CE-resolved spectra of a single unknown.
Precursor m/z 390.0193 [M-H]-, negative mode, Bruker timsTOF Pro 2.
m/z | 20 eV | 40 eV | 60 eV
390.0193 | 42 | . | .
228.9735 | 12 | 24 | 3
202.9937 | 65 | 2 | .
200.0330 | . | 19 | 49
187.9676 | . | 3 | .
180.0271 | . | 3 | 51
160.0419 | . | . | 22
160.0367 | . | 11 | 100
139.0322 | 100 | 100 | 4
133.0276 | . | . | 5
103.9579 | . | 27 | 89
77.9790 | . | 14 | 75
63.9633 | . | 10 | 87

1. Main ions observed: 228.9735 C9H6ClO3S-, 202.9937 C8H8ClO2S-, 200.0330 C9H5F3NO-, 180.0271 C9H4F2NO-, 103.9579 C2O3S-, 77.9790 CH2O2S-, 63.9633 O2S-
2. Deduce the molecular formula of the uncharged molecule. C16H13ClF3NO3S
3. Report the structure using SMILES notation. O=C(CS(=O)(=O)Cc1ccc(Cl)cc1)Nc1cccc(C(F)(F)F)c1
